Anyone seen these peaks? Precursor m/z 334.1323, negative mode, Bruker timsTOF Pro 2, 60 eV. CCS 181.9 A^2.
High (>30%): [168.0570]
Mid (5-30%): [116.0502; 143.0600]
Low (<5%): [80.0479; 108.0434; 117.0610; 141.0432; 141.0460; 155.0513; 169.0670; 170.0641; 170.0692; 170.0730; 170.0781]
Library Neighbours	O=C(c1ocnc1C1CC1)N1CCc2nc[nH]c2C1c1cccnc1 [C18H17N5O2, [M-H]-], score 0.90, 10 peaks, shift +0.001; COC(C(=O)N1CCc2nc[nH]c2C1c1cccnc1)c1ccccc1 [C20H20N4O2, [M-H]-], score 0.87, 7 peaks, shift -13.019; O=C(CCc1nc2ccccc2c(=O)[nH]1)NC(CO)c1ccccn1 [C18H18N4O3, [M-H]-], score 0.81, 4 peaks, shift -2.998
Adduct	[M-H]-
Candidate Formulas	C18H17N5O2 (+4.0 ppm), C10H24F2N3O5P (-7.7 ppm), C15H23F2NO3S (+8.7 ppm); 46 CHNOPSFCl formulas within 10 ppm
Formula	C18H17N5O2
Smiles	O=C(c1cnc(C2CC2)o1)N1CCc2nc[nH]c2C1c1cccnc1
Name	3-[5-(2-cyclopropyl-1,3-oxazole-5-carbonyl)-3H,4H,5H,6H,7H-imidazo[4,5-c]pyridin-4-yl]pyridine
